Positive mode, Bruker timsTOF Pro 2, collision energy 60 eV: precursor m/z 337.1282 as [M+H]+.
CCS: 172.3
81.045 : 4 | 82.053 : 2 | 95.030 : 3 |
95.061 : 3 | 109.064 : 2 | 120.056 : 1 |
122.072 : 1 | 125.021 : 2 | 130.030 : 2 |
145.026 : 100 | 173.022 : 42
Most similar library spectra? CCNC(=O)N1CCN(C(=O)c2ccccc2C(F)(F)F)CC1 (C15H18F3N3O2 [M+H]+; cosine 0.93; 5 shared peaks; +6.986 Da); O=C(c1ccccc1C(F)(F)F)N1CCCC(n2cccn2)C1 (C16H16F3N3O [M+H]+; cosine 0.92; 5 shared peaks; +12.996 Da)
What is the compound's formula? C16H15F3N4O
For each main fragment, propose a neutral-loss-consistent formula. 173.022 C8H4F3O+; 145.026 C7H4F3+
Please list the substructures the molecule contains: amide; benzene ring; piperazine; trifluoromethyl
Compound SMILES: O=C(c1ccccc1C(F)(F)F)N1CCN(c2cnccn2)CC1
